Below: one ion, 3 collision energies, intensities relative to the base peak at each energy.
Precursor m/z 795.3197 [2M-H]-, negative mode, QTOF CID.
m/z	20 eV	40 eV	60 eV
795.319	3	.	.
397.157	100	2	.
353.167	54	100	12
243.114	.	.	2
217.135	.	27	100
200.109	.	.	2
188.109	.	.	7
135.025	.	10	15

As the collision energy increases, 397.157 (C22H22FN2O4-) gives way to 217.135 (C13H17N2O-) as the dominant ion.
1. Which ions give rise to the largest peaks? 397.157 C22H22FN2O4-, 353.167 C21H22FN2O2-, 217.135 C13H17N2O-, 135.025 C8H4FO-
2. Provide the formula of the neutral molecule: C22H23FN2O4
3. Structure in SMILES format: O=C(NC(C(=O)O)c1ccccc1)C1CCCN(C(=O)Cc2ccc(F)cc2)C1
